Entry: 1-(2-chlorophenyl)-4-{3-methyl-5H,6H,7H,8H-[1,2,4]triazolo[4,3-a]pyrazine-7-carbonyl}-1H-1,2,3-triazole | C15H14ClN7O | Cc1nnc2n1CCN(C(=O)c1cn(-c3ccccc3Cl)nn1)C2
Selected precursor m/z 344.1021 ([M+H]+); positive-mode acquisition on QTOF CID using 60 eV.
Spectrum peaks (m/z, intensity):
75.023, 9.6 | 84.056, 7.0 | 110.072, 15.2 | 111.000, 50.9 | 114.034, 14.5 | 115.042, 6.5 | 116.050, 9.7 | 117.057, 15.1 | 123.000, 54.9 | 128.050, 8.5 | 137.083, 21.4 | 138.011, 17.0 | 150.011, 100.0 | 164.027, 19.5 | 178.006, 47.7 | 180.022, 10.9
